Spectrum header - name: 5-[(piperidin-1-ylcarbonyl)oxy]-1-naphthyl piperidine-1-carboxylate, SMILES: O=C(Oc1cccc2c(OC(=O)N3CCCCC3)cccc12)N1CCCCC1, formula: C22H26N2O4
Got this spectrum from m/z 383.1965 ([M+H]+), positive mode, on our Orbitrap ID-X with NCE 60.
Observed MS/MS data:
41.0384 <5.2> = C3H5+; 53.0019 <2.4> = C3HO+; 67.0538 <2.1> = C5H7+; 69.0694 <100.0> = C5H9+;
70.0647 <2.0> = C4H8N+; 84.0803 <4.9> = C5H10N+; 112.0752 <51.3> = C6H10NO+
